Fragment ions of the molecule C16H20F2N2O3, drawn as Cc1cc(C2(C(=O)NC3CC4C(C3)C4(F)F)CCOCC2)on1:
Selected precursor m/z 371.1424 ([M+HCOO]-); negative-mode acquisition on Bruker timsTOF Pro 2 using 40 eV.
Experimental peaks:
{92.0505, 0.074} = C6H6N-
{93.0345, 0.029} = C6H5O-
{94.0403, 0.032}
{97.0657, 0.026} = C6H9O-
{106.0423, 0.030} = C7H6O-
{108.0446, 0.244} = C6H6NO-
{108.0808, 0.242} = C7H10N-
{120.0451, 0.043} = C7H6NO-
{121.0532, 0.179} = C7H7NO-
{121.0638, 0.046}
{122.0618, 0.026}
{136.0768, 0.527} = C8H10NO-
{139.0747, 0.028} = C8H11O2-
{148.0756, 0.049} = C9H10NO-
{151.0657, 0.044}
{166.0869, 1.000} = C9H12NO2-
{325.1371, 0.032} = C16H19F2N2O3-
CCS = 181.0
